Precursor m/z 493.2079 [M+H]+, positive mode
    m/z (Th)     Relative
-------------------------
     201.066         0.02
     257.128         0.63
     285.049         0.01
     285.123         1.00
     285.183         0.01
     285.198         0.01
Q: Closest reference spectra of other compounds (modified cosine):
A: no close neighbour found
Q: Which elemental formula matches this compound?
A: C26H28N4O6
Q: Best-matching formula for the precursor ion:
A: C26H29N4O6+
Q: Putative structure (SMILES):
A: CCCCOc1ccc(-c2ccc(=O)n(Cc3nc(-c4cc(OC)c(OC)c(OC)c4)no3)n2)cc1
Q: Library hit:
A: 6-(4-BUTOXYPHENYL)-2-{[3-(3,4,5-TRIMETHOXYPHENYL)-1,2,4-OXADIAZOL-5-YL]METHYL}-2,3-DIHYDROPYRIDAZIN-3-ONE
Q: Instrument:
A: Orbitrap ID-X
Q: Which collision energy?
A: NCE 20
